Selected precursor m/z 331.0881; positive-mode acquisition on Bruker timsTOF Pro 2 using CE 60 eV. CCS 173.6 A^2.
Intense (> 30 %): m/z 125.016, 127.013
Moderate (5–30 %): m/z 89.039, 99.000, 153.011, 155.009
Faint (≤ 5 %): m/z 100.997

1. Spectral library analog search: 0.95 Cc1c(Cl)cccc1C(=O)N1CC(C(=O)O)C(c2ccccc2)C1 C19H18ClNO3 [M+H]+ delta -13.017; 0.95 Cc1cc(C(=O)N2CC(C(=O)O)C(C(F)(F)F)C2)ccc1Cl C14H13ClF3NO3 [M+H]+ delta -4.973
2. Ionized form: [M+H]+
3. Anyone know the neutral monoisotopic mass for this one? 330.0805
4. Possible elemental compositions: C14H19ClN2O3S (+1.0 ppm), C12H21ClFO5P (+2.7 ppm), C12H18N4O3S2 (-3.7 ppm), C14H19ClF4S (-7.2 ppm); 84 CHNOPSFCl formulas within 10 ppm
5. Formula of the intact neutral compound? C14H19ClN2O3S
6. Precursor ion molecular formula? C14H20ClN2O3S+
7. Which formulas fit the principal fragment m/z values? 153.011 C8H6ClO+; 125.016 C7H6Cl+; 89.039 C7H5+
8. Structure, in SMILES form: Cc1ccc(C(=O)NCC2CCN(S(C)(=O)=O)C2)cc1Cl
